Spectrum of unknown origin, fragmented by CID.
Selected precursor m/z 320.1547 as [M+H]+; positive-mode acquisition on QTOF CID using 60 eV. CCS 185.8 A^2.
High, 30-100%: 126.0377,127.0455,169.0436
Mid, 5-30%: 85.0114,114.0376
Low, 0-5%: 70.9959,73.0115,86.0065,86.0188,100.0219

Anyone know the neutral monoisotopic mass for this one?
319.1467
Parent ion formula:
C15H22N5OS+
What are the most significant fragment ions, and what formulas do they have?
169.0436 C7H9N2OS+, 127.0455 C6H9NS+, 126.0377 C6H8NS+
Which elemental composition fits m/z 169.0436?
C7H9N2OS+
Fragment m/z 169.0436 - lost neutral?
C8H13N3
Candidate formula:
C15H21N5OS
Ring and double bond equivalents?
8
List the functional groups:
urea, pyrazole, thiazole
Predicted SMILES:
c1(CNC(=O)Nc2cnn(C(C)C3CC3)c2)sc(C)nc1C
